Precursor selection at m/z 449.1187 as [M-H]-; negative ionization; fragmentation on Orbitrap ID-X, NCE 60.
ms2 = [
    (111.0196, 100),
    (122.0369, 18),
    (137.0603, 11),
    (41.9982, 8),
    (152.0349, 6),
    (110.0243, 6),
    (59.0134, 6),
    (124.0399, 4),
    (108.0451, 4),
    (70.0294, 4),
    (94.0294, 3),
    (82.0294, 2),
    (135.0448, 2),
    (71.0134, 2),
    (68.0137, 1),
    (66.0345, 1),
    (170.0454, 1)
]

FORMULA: C20H22N2O10
FRAGMENTS: 152.0349 C7H6NO3-, 137.0603 C8H9O2-, 122.0369 C7H6O2-, 111.0196 C4H3N2O2-, 110.0243 C5H4NO2-, 59.0134 C2H3O2-, 41.9982 CNO-
CLASS: Nucleosides, nucleotides, and analogues > Pyrimidine nucleosides
GROUPS: ester; phenol; alcohol; methoxy; benzene ring; pyrimidine
SMILES: COc1cc(O)cc(C)c1C(=O)OC1C(CO)OC(n2ccc(=O)[nH]c2=O)C1OC(C)=O
NAME: kipukasin B
REPORTED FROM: Aspergillus versicolor
